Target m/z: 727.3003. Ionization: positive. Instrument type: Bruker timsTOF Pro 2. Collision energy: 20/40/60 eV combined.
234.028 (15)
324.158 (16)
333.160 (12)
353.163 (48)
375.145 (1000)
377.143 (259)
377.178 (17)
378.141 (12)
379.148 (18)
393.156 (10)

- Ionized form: [2M+Na]+
- Exact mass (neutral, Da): 352.1554
- Formula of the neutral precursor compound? C18H25ClN2O3
